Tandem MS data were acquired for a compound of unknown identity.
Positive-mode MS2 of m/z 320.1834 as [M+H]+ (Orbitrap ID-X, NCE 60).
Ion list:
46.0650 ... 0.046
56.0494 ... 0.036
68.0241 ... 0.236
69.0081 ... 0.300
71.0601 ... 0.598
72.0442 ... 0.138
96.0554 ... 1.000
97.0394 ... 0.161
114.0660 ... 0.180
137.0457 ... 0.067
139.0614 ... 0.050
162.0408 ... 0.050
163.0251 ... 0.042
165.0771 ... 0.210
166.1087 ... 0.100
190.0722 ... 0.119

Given [M+H]+, one obtains M = 320.1834 - 1.0073 = 319.1761 Da.
5 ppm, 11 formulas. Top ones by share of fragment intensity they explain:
C14H21N7O2 +1.4 ppm, 100%
C11H22FN7O3 -2.2 ppm, 85%
C14H29N3OS2 +2.9 ppm, 97%
C12H26N5O3P -3.8 ppm, 85%
C13H26ClN5O2 -4.3 ppm, 81%
Second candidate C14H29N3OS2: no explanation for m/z 166.1087. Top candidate C14H21N7O2: C7H12N5+.
Since C14H21N7O2 explains more fragment intensity than any rival, it was chosen (+1.4 ppm, RDBE 8).
Fragment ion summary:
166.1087 C7H12N5+, loss of C7H10N2O2
165.0771 C7H9N4O+, loss of C7H13N3O
139.0614 C5H7N4O+, loss of C9H15N3O
137.0457 C5H5N4O+, loss of C9H17N3O
97.0394 C4H5N2O+, loss of C10H17N5O
46.0650 C2H8N+, loss of C12H14N6O2
Putative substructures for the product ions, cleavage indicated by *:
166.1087 *c1nc(NCC)nc(N(C)C)n1
Assigned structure CCCOc1ccc(Oc2nc(NCC)nc(N(C)C)n2)nn1; molecular formula C14H21N7O2.
